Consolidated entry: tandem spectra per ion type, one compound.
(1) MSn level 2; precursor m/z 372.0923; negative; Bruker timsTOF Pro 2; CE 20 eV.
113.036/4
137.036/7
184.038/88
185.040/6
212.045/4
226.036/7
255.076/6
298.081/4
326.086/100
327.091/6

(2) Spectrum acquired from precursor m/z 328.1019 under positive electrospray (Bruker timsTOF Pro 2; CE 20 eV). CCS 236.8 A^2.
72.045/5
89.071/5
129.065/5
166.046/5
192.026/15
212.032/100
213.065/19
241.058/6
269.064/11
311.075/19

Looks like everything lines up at 327.0941 from 372.0923 as [M+HCOO]-, 327.0946 from 328.1019 as [M+H]+ neutral.
formula: C13H12F3N5O2
fragments: from the [M+H]+ precursor, 311.075 C13H10F3N4O2+, 269.064 C11H8F3N4O+, 89.071 C3H9N2O+, 72.045 C3H6NO+
smiles: NC(=O)CCNC(=O)c1cn(-c2ccccc2C(F)(F)F)nn1
